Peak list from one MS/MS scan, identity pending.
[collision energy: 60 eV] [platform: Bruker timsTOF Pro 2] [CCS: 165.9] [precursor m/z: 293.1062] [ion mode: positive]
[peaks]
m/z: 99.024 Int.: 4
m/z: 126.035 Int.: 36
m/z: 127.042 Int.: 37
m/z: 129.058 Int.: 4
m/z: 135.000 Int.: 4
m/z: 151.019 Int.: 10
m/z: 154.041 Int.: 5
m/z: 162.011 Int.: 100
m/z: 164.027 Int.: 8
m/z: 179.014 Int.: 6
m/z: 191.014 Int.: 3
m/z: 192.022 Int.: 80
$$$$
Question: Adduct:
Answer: [M+H]+
Question: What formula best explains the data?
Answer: C15H17ClN2O2
Question: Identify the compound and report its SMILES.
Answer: CC(C)(C)NC(=O)COc1ccc(Cl)c2cccnc12
